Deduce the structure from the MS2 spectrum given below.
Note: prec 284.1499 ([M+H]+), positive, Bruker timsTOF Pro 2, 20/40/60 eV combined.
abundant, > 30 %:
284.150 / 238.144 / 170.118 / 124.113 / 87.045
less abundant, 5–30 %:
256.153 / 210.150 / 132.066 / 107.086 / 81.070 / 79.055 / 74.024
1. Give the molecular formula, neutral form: C14H21NO5
2. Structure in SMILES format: O=C(O)C1CC2CCCCC2N1C(=O)C1COCCO1
